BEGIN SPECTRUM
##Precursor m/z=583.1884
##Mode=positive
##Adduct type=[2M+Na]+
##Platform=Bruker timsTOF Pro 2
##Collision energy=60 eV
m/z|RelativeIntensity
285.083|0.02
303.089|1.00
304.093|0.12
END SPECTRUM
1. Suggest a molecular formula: C12H16N4O2S
